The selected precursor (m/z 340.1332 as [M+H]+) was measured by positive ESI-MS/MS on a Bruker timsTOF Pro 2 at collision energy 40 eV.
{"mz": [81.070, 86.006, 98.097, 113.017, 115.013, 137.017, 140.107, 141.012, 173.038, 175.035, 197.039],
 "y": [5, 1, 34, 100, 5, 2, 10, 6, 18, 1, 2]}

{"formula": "C15H21N3O4S", "smiles": "c1sc(NC(=O)C(NC(C)=O)C2CCCC2)nc1CC(=O)OC"}
